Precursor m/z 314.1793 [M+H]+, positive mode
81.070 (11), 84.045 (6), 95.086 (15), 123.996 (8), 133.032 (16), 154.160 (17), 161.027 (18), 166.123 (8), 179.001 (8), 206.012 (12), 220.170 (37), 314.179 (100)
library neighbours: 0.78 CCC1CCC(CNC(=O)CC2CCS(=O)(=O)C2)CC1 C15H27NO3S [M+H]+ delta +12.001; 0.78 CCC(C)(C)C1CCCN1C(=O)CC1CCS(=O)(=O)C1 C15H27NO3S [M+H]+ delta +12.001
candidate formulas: C14H21F2N5O (+1.9 ppm), C16H27NO3S (+2.7 ppm), C14H29F2NS2 (+3.4 ppm); 21 CHNOPSFCl formulas within 10 ppm
formula: C16H27NO3S
smiles: O=C(CC1CCS(=O)(=O)C1)N1CCCC1C1CCCCC1
instrument: Bruker timsTOF Pro 2
collision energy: stepped 20/40/60 eV
ccs: 174.2
